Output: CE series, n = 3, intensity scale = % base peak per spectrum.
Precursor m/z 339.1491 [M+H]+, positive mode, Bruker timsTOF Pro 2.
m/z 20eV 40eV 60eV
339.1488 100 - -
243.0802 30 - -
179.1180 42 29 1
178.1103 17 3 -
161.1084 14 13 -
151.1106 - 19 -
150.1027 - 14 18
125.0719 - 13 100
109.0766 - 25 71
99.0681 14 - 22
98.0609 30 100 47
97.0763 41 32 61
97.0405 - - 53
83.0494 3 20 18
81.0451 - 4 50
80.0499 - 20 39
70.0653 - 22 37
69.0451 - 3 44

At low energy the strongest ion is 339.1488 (C15H23N4O3S+), but at high energy 125.0719 (C6H9N2O+) outgrows it.
FRAGMENTS: 243.0802 C10H15N2O3S+; 179.1180 C10H15N2O+; 178.1103 C10H14N2O+; 161.1084 C10H13N2+; 150.1027 C8H12N3+; 125.0719 C6H9N2O+; 109.0766 C6H9N2+; 98.0609 C5H8NO+
FORMULA: C15H22N4O3S
SMILES: CCn1cc(C2OCCCC2NS(=O)(=O)CC2(C#N)CC2)cn1
NAME: 1-(1-cyanocyclopropyl)-N-[(2R,3S)-2-(1-ethyl-1H-pyrazol-4-yl)oxan-3-yl]methanesulfonamide
